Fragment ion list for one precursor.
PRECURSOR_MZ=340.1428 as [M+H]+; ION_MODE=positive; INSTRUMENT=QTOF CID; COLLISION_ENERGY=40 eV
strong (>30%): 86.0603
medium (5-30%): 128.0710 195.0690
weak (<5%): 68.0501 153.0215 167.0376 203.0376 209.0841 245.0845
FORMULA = C16H22ClN3O3
SMILES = CCCNc1ccc(Cl)cc1NC(=O)C1CC(O)CN1C(C)=O
